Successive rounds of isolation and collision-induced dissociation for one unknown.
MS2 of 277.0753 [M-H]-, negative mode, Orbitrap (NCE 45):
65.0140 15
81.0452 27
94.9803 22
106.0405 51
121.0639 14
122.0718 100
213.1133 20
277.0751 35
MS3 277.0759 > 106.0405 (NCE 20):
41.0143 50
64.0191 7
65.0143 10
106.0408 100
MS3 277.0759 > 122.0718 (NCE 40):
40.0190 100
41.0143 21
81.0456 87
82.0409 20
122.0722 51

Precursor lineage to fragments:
C12H13N4O2S- -(C7H9NO2S)-> C5H4N3-
C12H13N4O2S- -(C6H5NO2S)-> C6H8N3-
1. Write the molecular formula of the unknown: C12H14N4O2S
2. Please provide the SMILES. Cc1cc(NS(=O)(=O)c2ccc(N)cc2)nc(C)n1
3. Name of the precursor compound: Sulfisomidine
